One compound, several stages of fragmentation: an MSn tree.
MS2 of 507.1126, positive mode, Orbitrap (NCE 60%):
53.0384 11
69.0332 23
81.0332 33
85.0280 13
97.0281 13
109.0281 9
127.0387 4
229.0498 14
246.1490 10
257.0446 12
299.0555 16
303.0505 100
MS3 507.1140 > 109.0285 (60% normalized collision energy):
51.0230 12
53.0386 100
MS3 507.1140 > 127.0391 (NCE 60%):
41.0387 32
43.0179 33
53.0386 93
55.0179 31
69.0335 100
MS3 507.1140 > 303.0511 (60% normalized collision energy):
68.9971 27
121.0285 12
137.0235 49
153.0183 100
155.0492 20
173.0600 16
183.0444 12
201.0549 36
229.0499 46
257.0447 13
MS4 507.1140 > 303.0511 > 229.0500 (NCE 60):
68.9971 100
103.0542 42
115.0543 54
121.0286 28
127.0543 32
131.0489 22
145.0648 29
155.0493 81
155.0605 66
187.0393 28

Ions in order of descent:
C23H23O13+ -(C17H18O11)-> C6H5O2+
C23H23O13+ -(C17H16O10)-> C6H7O3+
C23H23O13+ -(C8H12O6)-> C15H11O7+
Adduct: [M+H]+
Formula: C23H22O13
Smiles: CC(=O)OCC1OC(Oc2c(-c3ccc(O)c(O)c3)oc3cc(O)cc(O)c3c2=O)C(O)C(O)C1O
